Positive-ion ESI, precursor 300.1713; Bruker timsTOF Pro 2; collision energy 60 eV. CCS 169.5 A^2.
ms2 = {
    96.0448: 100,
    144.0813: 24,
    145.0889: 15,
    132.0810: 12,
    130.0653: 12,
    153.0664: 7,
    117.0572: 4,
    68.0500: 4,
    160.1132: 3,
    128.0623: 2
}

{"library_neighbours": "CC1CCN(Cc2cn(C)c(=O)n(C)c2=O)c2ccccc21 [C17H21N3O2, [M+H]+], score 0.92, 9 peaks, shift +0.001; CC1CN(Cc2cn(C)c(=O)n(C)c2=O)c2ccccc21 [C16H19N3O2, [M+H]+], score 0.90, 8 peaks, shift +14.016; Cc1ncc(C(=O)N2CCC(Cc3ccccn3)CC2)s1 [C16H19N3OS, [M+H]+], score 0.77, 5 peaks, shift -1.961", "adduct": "[M+H]+", "neutral_mass": "299.1634", "formula": "C17H21N3O2", "precursor_ion": "C17H22N3O2+", "smiles": "O=c1n(C)cc(CN2c3ccccc3CC2(C)C)c(=O)n1C"}
